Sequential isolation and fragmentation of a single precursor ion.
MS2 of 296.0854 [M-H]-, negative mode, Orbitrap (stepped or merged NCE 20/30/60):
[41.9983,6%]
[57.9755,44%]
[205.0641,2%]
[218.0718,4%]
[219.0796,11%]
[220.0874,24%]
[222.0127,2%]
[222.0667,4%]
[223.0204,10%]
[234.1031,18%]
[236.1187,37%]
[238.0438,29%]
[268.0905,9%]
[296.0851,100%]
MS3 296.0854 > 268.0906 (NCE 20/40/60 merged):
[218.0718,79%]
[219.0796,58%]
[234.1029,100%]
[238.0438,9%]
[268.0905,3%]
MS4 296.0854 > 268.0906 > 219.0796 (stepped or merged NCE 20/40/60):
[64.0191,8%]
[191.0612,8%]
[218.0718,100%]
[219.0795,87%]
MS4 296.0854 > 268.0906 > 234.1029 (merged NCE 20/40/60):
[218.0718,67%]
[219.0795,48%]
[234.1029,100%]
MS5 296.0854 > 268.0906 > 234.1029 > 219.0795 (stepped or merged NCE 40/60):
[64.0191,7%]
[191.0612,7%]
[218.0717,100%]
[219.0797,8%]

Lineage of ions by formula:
C16H14N3OS- -(CO)-> C15H14N3S- -(CH5S)-> C14H9N3-
C16H14N3OS- -(CO)-> C15H14N3S- -(H2S)-> C15H12N3- -(CH3)-> C14H9N3-
- Identify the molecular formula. C16H15N3OS
- Ontology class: Organoheterocyclic compounds / Benzoxazines
- Structure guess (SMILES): Cn1c(C#N)ccc1-c1ccc2c(c1)C(C)(C)OC(=S)N2
- Compound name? Tanaproget
